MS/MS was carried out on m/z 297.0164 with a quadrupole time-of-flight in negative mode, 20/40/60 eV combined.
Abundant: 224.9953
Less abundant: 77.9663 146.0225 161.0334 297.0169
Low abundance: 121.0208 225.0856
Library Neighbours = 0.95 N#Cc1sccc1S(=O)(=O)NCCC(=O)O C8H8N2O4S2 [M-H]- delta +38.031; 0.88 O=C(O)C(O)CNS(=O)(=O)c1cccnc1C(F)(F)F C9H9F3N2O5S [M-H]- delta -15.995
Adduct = [M-H]-
Neutral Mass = 298.0235
Formula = C9H9F3N2O4S
Precursor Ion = C9H8F3N2O4S-
Fragments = 224.9953 C6H4F3N2O2S-; 146.0225 C6H3F3N-; 77.9663 NO2S-
Groups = carboxylic acid; sulfonamide; pyridine; trifluoromethyl
Smiles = FC(F)(F)c1ncccc1S(=O)(=O)NCCC(=O)O
